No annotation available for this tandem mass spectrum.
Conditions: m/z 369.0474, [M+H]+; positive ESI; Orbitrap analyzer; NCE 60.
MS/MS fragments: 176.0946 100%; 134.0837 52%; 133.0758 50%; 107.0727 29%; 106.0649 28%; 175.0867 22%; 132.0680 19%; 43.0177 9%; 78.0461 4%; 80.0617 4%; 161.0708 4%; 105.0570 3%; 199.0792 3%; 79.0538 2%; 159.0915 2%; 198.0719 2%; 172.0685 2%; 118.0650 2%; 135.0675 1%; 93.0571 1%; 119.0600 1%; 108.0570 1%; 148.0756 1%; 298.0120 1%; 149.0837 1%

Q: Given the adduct [M+H]+, what is the neutral mass? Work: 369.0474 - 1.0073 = 368.0401 Da.
Of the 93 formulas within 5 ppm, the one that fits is C16H14ClFN2O3S (+1.0 ppm, RDBE 10).
Identify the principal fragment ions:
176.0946 C10H12N2O+, loss of C6H3ClFO2S
134.0837 C8H10N2+, loss of C8H5ClFO3S
133.0758 C8H9N2+, loss of C8H6ClFO3S
107.0727 C7H9N+, loss of C9H6ClFNO3S
106.0649 C7H8N+, loss of C9H7ClFNO3S
Pieces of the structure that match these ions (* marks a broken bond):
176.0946 *Nc1ccc2c(c1)CN(C(C)=O)C2
134.0837 *Nc1ccc2c(c1)CN(*)C2
133.0758 *Nc1ccc2c(c1)CN(*)C2
Best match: S(=O)(=O)(Nc1ccc2c(c1)CN(C(C)=O)C2)c1cc(F)cc(Cl)c1 [C16H14ClFN2O3S]
